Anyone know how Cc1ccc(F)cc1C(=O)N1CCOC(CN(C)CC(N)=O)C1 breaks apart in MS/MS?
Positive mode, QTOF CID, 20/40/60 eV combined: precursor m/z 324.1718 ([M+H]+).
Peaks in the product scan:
**+++ (> 30 %)** 109.0457 [C7H6F+] 137.0408 [C8H6FO+] 279.1509 [C15H20FN2O2+] 324.1721 [C16H23FN3O3+]
**++ (5–30 %)** 83.0298 127.0874 [C6H11N2O+] 236.1088 [C13H15FNO2+]
**+ (≤ 5 %)** 70.0652 [C4H8N+]
Ion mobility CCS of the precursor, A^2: 172.8
